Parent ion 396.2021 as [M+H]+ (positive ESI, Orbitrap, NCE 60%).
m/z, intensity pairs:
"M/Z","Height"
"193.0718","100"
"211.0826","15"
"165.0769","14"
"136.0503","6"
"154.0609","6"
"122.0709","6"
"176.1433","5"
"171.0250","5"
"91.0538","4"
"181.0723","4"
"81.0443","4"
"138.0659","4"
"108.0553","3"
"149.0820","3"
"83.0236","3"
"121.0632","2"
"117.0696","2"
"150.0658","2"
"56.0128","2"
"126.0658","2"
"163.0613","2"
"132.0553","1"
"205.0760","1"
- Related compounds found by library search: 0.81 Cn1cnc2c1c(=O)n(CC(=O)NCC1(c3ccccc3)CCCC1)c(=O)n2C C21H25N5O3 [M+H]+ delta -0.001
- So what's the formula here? C21H25N5O3
- Product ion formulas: 193.0718 C8H9N4O2+, 181.0723 C7H9N4O2+, 176.1433 C12H18N+, 165.0769 C7H9N4O+, 149.0820 C7H9N4+, 91.0538 C7H7+
- Structural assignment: n1(CC(=O)N2CCCCC2Cc2ccccc2)c(=O)c2c(ncn2C)n(C)c1=O
- What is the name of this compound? 1-[2-(2-benzylpiperidin-1-yl)-2-oxoethyl]-3,7-dimethyl-2,3,6,7-tetrahydro-1H-purine-2,6-dione
